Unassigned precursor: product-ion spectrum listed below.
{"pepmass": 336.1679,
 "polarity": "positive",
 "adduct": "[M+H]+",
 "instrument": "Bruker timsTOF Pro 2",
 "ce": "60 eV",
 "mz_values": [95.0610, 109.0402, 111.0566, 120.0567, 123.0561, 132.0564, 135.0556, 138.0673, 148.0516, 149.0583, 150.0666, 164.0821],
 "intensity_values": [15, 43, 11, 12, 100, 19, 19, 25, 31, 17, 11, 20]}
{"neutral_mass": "335.1594", "fragments": "164.0821 C8H10N3O+, 148.0516 C7H6N3O+, 138.0673 C6H8N3O+, 135.0556 C7H7N2O+, 132.0564 C7H6N3+, 123.0561 C6H7N2O+, 109.0402 C5H5N2O+, 95.0610 C5H7N2+", "formula": "C15H21N5O4", "rdbe": "8", "groups": "amide; methoxy; pyrazole", "name": "3-(methoxymethyl)-1-methyl-N-[(3S,4S)-4-[(1-methyl-1H-pyrazol-4-yl)oxy]oxolan-3-yl]-1H-pyrazole-4-carboxamide", "smiles": "n1(C)cc(C(=O)NC2COCC2Oc2cnn(C)c2)c(COC)n1"}
